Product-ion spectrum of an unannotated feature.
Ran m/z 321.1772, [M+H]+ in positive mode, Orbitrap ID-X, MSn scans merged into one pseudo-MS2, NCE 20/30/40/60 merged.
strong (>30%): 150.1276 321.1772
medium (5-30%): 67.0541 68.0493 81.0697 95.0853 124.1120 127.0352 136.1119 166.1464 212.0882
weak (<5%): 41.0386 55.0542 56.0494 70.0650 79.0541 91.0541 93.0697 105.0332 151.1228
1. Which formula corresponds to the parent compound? C18H22F2N2O
2. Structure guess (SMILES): O=C(Cc1ccc(F)cc1F)N1CC(N2CC3CCCC3C2)C1
